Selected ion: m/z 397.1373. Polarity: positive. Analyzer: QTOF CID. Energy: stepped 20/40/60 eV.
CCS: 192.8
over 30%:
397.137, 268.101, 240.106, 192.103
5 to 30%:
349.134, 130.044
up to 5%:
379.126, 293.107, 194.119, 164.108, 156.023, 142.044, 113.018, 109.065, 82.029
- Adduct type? [M+H]+
- Mass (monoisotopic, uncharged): 396.1290
- Determine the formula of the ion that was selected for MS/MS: C17H25N4O3S2+
- Annotate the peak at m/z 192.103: C11H14NO2+
- So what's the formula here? C17H24N4O3S2
- What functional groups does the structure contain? amide; imide; thioether
- Identify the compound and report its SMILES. CCc1nnc(NC(=O)C(CCSC)N2C(=O)C3CCCCC3C2=O)s1
